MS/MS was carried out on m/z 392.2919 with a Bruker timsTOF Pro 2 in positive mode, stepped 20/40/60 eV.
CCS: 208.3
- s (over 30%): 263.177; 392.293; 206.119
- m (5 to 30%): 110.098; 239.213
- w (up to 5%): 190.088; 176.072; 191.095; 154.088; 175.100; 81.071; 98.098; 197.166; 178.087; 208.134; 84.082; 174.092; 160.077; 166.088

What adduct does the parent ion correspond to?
[M+H]+
What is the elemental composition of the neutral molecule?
C22H37N3O3
Groups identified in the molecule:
amide, methoxy, tertiary amine, aniline nitrogen, benzene ring, piperidine
Molecular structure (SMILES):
COc1cc(NC2CCN(C(C)C(=O)N(C(C)C)C(C)C)CC2)cc(OC)c1
Compound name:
2-{4-[(3,5-dimethoxyphenyl)amino]piperidin-1-yl}-N,N-bis(propan-2-yl)propanamide
